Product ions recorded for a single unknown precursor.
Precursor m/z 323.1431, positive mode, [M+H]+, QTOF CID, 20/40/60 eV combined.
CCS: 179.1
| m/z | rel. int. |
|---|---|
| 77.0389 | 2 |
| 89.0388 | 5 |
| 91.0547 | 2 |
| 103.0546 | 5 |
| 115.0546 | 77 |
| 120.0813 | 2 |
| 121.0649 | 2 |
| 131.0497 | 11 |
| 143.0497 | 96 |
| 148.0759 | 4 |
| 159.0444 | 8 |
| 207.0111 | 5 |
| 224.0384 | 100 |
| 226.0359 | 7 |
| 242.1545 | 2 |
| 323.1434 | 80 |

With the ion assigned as [M+H]+, the free molecule has mass 323.1431 - 1.0073 = 322.1358.
10 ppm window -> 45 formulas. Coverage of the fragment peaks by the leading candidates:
C16H20ClFN4 -0.7 ppm, 91%
C14H16F2N6O +1.4 ppm, 95%
C16H22N2O3S +2.2 ppm, 98%
C21H19FO2 -3.4 ppm, 64%
C14H16F2N6O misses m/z 242.1545; C16H22N2O3S gets it as C16H20NO+.
Preferred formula C16H22N2O3S -- +2.2 ppm, RDBE 7, strongest fragment support.
Going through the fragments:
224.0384 C10H10NO3S+, loss of C6H13N
207.0111 C10H7O3S+, loss of C6H16N2
143.0497 C10H7O+, loss of C6H16N2O2S
115.0546 C9H7+, loss of C7H16N2O3S
Parts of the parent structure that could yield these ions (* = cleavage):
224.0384 *C(=O)c1cc2c(c(S(N)(=O)=O)c1)CCC2
207.0111 *C(=O)c1cc2c(c(S(*)(=O)=O)c1)CCC2
143.0497 *C(=O)c1cc(*)c2c(c1)CCC2
115.0546 *c1cc(*)c2c(c1)CCC2
The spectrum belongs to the C16H22N2O3S compound C=C(C)CN(CC)C(=O)c1cc2c(c(S(N)(=O)=O)c1)CCC2.
